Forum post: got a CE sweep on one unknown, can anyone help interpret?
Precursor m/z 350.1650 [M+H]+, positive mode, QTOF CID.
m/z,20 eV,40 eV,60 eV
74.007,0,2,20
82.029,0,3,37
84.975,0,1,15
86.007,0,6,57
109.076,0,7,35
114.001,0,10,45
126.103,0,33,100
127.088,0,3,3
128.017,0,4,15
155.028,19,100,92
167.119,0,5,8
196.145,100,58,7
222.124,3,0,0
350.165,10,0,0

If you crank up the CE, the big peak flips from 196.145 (C10H18N3O+) to 126.103 (C6H12N3+).
Question: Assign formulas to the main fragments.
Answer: 196.145 C10H18N3O+; 155.028 C6H7N2OS+; 128.017 C5H6NOS+; 126.103 C6H12N3+; 109.076 C6H9N2+; 82.029 C4H4NO+
Question: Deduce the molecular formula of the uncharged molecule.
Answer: C16H23N5O2S
Question: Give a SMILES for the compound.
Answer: CNc1snc(C)c1C(=O)N1CCCC(c2noc(C(C)C)n2)C1
